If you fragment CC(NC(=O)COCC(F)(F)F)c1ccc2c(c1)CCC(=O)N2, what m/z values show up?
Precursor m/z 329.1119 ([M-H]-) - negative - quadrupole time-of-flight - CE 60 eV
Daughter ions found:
5-30% at m/z 65.998,116.013,116.020,142.065,144.056,146.064,159.069,170.059,170.062.
30-100% at m/z 79.000,146.060,172.077.
Ion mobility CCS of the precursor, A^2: 178.6
